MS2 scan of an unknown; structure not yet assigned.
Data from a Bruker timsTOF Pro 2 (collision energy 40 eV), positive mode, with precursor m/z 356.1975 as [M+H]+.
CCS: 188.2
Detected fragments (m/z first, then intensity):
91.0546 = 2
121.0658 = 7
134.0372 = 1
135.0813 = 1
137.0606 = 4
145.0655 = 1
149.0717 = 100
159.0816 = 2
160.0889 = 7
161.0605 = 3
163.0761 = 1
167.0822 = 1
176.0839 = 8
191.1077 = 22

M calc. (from [M+H]+): 356.1975 - 1.0073 = 355.1902 Da
Only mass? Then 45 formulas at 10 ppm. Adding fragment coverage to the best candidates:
C13H25N9OS -0.2 ppm, 100%
C17H26FN3O4 -1.4 ppm, 100%
C20H25N3O3 +1.8 ppm, 100%
C18H30NO4P -2.9 ppm, 100%
C15H26ClN7O +4.2 ppm, 100%
Result: C20H25N3O3 (+1.8 ppm, RDBE 10). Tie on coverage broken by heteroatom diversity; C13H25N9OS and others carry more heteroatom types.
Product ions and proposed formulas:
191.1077 C12H15O2+, loss of C8H11N3O
160.0889 C9H10N3+, loss of C11H16O3
149.0717 C8H9N2O+, loss of C12H17NO2
137.0606 C8H9O2+, loss of C12H17N3O
121.0658 C8H9O+, loss of C12H17N3O2
Structural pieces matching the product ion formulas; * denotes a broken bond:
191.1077 *CCCC(*)c1cc(OC)ccc1OC
149.0717 *C(=O)c1[nH]nc2c1CCCC2
137.0606 *c1cc(OC)ccc1OC
Identified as COc1ccc(OC)c(C2CCCN2C(=O)c2[nH]nc3c2CCCC3)c1 (molecular formula C20H25N3O3).
A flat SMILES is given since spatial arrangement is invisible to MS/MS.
